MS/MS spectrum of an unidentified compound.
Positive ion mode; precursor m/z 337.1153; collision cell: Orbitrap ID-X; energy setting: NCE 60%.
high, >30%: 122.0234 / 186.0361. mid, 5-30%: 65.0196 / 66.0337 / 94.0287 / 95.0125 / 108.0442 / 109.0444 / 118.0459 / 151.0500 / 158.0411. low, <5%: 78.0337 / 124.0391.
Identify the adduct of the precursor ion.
[M+H]+
What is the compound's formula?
C17H15F3N2O2
Report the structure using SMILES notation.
O=C(c1ccc(OCC(F)F)nc1)N1CCC1c1cccc(F)c1
